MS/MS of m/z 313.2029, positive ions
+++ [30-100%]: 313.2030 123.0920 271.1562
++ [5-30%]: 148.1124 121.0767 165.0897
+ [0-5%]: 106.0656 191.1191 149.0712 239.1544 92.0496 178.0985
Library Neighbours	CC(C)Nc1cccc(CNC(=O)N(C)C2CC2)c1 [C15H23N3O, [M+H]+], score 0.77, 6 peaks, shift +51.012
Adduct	[M+H]+
Candidate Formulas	C18H24N4O (+2.0 ppm), C16H29N2O2P (-3.3 ppm), C17H29ClN2O (-3.9 ppm); 20 CHNOPSFCl formulas within 10 ppm
Formula	C18H24N4O
Precursor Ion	C18H25N4O+
Smiles	CC(C)Nc1cccc(CNC(=O)N(C)Cc2ccncc2)c1
Instrument	Bruker timsTOF Pro 2
Collision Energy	20 eV
Ccs	169.4
